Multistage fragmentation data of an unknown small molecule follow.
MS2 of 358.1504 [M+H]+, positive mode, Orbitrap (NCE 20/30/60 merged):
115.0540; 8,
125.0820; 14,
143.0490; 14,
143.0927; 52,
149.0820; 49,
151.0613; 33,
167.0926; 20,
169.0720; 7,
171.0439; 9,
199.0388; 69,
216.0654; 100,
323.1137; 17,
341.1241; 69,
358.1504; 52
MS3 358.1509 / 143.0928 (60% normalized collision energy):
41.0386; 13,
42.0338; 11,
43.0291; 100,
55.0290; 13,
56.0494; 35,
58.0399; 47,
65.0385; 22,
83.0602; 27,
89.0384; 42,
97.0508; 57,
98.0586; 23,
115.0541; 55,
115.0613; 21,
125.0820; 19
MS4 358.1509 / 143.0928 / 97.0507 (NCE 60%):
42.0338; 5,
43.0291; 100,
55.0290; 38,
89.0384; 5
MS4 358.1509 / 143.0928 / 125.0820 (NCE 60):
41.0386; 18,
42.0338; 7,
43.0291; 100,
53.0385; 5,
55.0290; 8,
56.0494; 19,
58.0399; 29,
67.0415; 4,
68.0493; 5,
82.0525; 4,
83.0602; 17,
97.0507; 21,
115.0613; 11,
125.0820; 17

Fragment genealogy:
C17H20N5O4+, minus C12H9NO3 gives C5H11N4O+, minus C2H6O gives C3H5N4+
C17H20N5O4+, minus C12H9NO3 gives C5H11N4O+, minus H2O gives C5H9N4+
Q: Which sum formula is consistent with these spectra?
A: C17H19N5O4
Q: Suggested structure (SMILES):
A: C1(c2ccc3c(c2)OCO3)C(C(N)=O)=C(C)Nc2nc(CCCO)nn21
